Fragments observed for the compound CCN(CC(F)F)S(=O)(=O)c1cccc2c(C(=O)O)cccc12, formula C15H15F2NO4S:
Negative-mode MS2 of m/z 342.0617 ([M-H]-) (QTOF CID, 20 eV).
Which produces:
high, above 30% of base peak: 298.0728 | mid, 5-30%: 172.0249 / 190.0098 / 342.0627
